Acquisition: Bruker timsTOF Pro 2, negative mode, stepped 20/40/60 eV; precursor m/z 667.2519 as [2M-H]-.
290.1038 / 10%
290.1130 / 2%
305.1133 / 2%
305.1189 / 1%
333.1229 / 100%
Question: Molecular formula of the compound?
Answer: C16H14N8O
Question: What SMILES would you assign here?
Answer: Cn1nnc2cc(C(=O)Nc3ccc(Cc4nnn[nH]4)cc3)ccc21
Question: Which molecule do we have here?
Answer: 1-methyl-N-{4-[(1H-1,2,3,4-tetrazol-5-yl)methyl]phenyl}-1H-1,2,3-benzotriazole-5-carboxamide
